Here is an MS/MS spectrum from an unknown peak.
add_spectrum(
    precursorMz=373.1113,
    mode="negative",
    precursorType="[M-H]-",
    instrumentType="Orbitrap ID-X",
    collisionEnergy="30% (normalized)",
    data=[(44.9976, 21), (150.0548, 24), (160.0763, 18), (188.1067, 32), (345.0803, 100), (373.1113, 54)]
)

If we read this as [M-H]-, the neutral should be 373.1113 + 1.0073 = 374.1186 Da.
Elemental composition C20H20ClFN2O2 (-3.1 ppm, RDBE 11), picked from 63 formulas within 5 ppm.
Formulas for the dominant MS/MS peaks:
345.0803 C18H15ClFN2O2-, loss of ethylene (C2H4)
188.1067 C12H14NO-, loss of C8H5ClFNO
160.0763 C10H10NO-, loss of C10H9ClFNO
What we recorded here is N-[(3-CHLORO-4-FLUOROPHENYL)METHYL]-1-(4-ACETAMIDOPHENYL)CYCLOBUTANE-1-CARBOXAMIDE, with formula C20H20ClFN2O2 and SMILES CC(=O)Nc1ccc(C2(C(=O)NCc3ccc(F)c(Cl)c3)CCC2)cc1.
